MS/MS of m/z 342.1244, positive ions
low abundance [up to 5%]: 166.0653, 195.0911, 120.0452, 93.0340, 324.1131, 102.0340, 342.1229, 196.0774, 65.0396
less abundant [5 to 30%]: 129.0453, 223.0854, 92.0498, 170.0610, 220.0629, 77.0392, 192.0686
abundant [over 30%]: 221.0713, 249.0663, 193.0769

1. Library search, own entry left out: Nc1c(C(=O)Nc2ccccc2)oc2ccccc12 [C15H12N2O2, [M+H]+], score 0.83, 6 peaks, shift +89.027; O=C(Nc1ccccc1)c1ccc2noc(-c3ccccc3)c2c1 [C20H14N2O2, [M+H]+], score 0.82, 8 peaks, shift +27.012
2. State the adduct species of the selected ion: [M+H]+
3. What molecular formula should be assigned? C21H15N3O2
4. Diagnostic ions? 77.0392 = phenyl
5. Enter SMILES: O=C(Nc1ccccc1)c1cccc(Oc2cnc3ccccc3n2)c1
6. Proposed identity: N-phenyl-3-(quinoxalin-2-yloxy)benzamide
7. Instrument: Bruker timsTOF Pro 2
8. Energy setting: 40 eV
9. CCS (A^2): 187.8
